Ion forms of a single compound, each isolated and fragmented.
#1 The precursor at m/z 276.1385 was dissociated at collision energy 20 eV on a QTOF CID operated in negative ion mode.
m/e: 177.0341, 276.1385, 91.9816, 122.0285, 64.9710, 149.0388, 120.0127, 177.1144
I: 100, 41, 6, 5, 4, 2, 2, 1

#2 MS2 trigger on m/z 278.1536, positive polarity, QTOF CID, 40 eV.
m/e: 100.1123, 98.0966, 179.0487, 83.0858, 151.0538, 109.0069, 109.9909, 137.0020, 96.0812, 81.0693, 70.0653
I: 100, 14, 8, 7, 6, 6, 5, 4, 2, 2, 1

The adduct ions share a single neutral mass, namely 277.1458 from 276.1385 as [M-H]-, 277.1463 from 278.1536 as [M+H]+.
{"formula": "C11H23N3O3S", "fragments": "from the [M+H]+ precursor, 179.0487 C5H11N2O3S+; 151.0538 C4H11N2O2S+; 100.1123 C6H14N+; 98.0966 C6H12N+; 83.0858 C6H11+", "smiles": "CCCNC(=O)CNS(=O)(=O)N1CCCCC1C"}
